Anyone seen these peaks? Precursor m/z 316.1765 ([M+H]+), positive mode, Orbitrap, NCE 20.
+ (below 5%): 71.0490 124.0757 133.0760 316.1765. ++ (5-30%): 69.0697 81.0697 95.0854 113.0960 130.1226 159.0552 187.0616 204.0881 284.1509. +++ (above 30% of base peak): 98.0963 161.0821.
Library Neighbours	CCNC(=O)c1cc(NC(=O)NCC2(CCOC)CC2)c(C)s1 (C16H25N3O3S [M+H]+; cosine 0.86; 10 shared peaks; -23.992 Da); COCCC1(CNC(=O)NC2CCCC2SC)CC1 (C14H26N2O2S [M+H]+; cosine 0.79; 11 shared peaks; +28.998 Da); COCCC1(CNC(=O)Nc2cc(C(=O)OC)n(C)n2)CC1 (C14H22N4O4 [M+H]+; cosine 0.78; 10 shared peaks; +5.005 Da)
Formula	C16H21N5O2
Smiles	COCCC1(CNC(=O)Nc2cccc(-n3ccnn3)c2)CC1
